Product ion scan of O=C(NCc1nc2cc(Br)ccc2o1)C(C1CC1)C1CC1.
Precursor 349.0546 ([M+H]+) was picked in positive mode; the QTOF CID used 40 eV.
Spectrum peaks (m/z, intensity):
major, above 30% of base peak | 209.9551 [C8H5BrNO+],95.0858 [C7H11+]
moderate, 5-30% | 67.0547 [C5H7+],93.0704 [C7H9+],181.9599 [C7H5BrN+]
minor, below 5% | 103.0418 [C7H5N+],197.9560 [C7H5BrNO+]
